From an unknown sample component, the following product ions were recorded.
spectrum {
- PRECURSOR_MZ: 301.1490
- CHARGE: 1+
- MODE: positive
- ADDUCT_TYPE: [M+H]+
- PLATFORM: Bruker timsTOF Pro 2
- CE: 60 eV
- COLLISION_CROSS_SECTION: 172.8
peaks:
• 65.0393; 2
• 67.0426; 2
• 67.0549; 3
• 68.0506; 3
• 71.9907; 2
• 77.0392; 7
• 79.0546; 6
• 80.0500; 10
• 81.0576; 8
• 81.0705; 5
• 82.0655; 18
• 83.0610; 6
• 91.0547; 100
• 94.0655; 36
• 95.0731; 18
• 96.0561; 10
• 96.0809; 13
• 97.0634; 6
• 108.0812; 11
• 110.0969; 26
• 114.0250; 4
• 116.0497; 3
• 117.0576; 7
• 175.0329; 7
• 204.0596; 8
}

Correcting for [M+H]+, the parent compound comes out at 301.1490 - 1.0073 = 300.1417 Da.
28 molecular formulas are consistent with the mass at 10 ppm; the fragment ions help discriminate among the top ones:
C13H21FN4OS -1.0 ppm, 88%
C16H20N4S +2.9 ppm, 93%
C13H18F2N4O2 +6.5 ppm, 86%
C13H24N4S2 -8.4 ppm, 87%
C13H16N8O -9.9 ppm, 86%
Fragment-based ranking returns C16H20N4S; error = +2.9 ppm, RDBE = 9.
MS2 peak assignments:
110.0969 C7H12N+, loss of C9H9N3S
95.0731 C6H9N+, loss of C10H12N3S
94.0655 C6H8N+, loss of C10H13N3S
91.0547 C7H7+, loss of C9H14N4S; benzyl/tropylium
82.0655 C5H8N+, loss of C11H13N3S
Confirmed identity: rac-2-[(3aR,6aR)-1-methyl-octahydropyrrolo[2,3-c]pyrrol-5-yl]-5-benzyl-1,3,4-thiadiazole, C16H20N4S, CN1CCC2CN(c3nnc(Cc4ccccc4)s3)CC21
